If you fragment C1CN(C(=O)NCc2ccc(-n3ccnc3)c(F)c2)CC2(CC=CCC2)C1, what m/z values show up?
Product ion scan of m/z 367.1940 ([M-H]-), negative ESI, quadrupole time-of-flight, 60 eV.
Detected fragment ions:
90.033(94) = C6H4N-,141.046(999) = C9H5N2-,161.051(58) = C9H6FN2-,162.044(21),162.055(115)
Ion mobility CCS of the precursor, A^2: 196.0
